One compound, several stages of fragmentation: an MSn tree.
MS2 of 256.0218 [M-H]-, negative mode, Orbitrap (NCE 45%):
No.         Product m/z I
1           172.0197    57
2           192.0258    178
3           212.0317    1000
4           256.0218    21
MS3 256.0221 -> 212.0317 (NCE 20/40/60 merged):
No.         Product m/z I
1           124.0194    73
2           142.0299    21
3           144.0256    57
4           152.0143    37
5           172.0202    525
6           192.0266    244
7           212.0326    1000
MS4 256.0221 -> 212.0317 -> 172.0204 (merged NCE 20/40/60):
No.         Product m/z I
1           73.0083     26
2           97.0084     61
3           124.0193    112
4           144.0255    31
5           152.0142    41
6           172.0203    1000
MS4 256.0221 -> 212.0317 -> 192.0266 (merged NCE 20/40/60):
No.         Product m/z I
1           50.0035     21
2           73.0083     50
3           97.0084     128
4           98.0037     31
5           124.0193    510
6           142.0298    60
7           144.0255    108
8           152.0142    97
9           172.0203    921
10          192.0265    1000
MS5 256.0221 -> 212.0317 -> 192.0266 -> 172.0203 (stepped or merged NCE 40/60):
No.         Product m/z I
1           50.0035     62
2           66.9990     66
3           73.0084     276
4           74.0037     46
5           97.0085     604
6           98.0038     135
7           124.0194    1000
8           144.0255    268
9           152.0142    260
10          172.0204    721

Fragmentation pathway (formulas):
C11H5F3NO3- -(CO2)-> C10H5F3NO- -(F2H2)-> C10H3FNO-
C11H5F3NO3- -(CO2)-> C10H5F3NO- -(FH)-> C10H4F2NO- -(FH)-> C10H3FNO-
Q: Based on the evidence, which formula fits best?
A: C11H6F3NO3
Q: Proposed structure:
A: O=C(O)c1c[nH]c2c(C(F)(F)F)cccc2c1=O
